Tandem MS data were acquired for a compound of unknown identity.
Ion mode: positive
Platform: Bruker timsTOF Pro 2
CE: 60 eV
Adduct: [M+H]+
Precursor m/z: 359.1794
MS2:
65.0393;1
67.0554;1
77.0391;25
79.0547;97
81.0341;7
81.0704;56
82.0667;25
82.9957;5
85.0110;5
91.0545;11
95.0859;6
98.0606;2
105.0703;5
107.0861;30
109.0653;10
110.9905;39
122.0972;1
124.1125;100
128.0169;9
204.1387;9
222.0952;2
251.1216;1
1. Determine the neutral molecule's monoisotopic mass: 358.1715
2. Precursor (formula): C20H27N2O2S+
3. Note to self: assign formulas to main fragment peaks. 124.1125 C8H14N+; 81.0704 C6H9+; 79.0547 C6H7+
4. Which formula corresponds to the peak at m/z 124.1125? C8H14N+
5. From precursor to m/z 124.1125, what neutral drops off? C12H13NO2S
6. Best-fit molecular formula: C20H26N2O2S
7. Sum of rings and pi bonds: 9
8. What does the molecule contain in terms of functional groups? amide, piperidine, thiophene
9. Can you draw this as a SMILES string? O=C(NC1CCC2CCN(C(=O)C3CC34CCC4)C1C2)c1ccsc1
